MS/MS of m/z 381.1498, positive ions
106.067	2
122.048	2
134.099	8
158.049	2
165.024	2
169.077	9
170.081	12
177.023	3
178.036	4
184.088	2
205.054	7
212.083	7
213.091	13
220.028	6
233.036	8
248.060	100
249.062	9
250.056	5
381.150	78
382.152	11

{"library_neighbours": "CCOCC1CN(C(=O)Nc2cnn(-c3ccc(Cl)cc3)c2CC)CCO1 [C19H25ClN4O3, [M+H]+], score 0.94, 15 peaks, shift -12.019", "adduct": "[M+H]+", "formula": "C18H22ClFN4O2", "precursor_ion": "C18H23ClFN4O2+", "fragments": "212.083 C9H11FN3O2+; 134.099 C6H13FNO+", "smiles": "CCc1c(NC(=O)N2CCCOC(CF)C2)cnn1-c1ccc(Cl)cc1", "instrument": "Bruker timsTOF Pro 2", "collision_energy": "stepped 20/40/60 eV", "ccs": "190.7"}
